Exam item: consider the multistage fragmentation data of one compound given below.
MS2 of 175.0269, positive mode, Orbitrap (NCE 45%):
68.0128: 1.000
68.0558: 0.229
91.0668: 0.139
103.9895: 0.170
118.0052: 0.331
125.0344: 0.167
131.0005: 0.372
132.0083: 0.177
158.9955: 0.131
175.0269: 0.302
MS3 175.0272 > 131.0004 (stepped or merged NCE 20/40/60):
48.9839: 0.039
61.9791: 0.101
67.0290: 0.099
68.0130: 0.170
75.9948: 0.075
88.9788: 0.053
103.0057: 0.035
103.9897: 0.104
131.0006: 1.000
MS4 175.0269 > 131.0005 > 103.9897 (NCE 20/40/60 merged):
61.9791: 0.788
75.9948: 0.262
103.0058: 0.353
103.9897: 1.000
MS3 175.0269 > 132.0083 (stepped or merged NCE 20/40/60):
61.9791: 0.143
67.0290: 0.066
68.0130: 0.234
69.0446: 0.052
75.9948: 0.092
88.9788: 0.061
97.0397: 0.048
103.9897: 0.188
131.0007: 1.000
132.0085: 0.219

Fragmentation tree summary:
C6H8ClN2O2+ -(C2H4O)-> C4H4ClN2O+ -(CHN)-> C3H3ClNO+
C6H8ClN2O2+ -(C2H3O)-> C4H5ClN2O+
State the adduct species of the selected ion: [M+H]+. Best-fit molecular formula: C6H7ClN2O2. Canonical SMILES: COc1cc(Cl)nnc1OC. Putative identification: 6-CHLORO-3,4-DIMETHOXYPYRIDAZINE.
